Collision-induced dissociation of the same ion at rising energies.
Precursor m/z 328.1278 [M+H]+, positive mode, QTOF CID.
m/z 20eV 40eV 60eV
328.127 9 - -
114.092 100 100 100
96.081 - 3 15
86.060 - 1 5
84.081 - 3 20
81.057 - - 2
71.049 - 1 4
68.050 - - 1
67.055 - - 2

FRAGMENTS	114.092 C6H12NO+; 96.081 C6H10N+; 84.081 C5H10N+
FORMULA	C15H16F3N3O2
SMILES	OC1CCCN(Cc2nc(-c3ccc(C(F)(F)F)cc3)no2)C1
